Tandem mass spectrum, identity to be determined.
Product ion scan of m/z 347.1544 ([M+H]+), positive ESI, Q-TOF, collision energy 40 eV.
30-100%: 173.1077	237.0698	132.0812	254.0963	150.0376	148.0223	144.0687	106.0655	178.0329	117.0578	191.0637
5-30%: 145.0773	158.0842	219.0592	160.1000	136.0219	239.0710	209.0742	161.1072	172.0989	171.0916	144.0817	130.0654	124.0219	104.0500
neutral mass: 346.1463
formula: C17H22N4O2S
smiles: NS(=O)(=O)c1ccccc1N1CCN(CCc2ccncc2)CC1
